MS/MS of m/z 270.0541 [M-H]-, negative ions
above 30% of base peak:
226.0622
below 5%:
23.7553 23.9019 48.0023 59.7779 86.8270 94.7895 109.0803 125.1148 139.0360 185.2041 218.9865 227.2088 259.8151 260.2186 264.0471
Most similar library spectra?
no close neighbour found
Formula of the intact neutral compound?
C12H14ClNO4
Write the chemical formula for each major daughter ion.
226.0622 C11H13ClNO2-
Neutral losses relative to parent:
CO2 (carbon dioxide) to 226.0622
Q: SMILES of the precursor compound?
COC(C)(C)C(=O)Nc1ccc(Cl)c(C(=O)O)c1
Annotated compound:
2-chloro-5-(2-methoxy-2-methylpropanamido)benzoic acid
Instrument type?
Bruker timsTOF Pro 2
Which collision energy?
stepped 20/40/60 eV
Collision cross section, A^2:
170.1
